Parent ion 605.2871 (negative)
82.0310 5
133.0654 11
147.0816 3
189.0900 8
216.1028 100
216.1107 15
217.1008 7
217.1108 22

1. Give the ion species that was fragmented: [2M-H]-
2. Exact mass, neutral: 303.1471
3. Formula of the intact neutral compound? C17H21NO4
4. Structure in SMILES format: CC(CN(C(=O)c1ccc2c(c1)CCOC2)C1CC1)C(=O)O
5. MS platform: Bruker timsTOF Pro 2
6. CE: 60 eV
7. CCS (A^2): 235.3
